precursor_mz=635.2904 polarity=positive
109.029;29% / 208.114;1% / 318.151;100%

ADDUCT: [2M+H]+
NEUTRAL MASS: 317.1427
FORMULA: C18H20FNO3
FRAGMENTS: 109.029 C6H5O2+
SMILES: Cc1occc1C(=O)N1CCC(CO)(Cc2ccc(F)cc2)C1
INSTRUMENT: Bruker timsTOF Pro 2
COLLISION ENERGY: stepped 20/40/60 eV
CCS: 247.0
